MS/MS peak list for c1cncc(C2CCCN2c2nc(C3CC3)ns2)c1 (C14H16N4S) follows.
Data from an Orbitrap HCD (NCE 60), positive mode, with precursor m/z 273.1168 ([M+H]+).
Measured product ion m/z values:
194.0743[0.17] "C9H12N3S+" | 174.1023[0.48] | 157.0755[0.22] | 157.0105[0.45] |
147.0913[0.22] "C9H11N2+" | 132.0803[0.75] "C9H10N+" | 130.0647[1.00] "C9H8N+" | 118.0647[0.24] "C8H8N+" |
117.0568[0.98] "C8H7N+" | 115.0538[0.34] "C9H7+" | 106.0647[0.16] "C7H8N+" | 100.0211[0.38] |
95.0600[0.22] | 80.0491[0.97] "C5H6N+" | 68.0491[0.24] "C4H6N+"
